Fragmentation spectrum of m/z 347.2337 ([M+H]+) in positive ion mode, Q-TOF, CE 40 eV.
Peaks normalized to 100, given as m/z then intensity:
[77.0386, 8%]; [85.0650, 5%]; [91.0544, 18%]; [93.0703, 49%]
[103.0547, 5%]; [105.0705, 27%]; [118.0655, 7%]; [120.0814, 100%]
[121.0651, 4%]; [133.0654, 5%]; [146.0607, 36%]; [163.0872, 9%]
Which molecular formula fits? C20H30N2O3
Anyone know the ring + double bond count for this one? 7
Structure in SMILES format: c1cc(COC2CCOCC2)ccc1CNC(=O)NC(C)C1CCC1
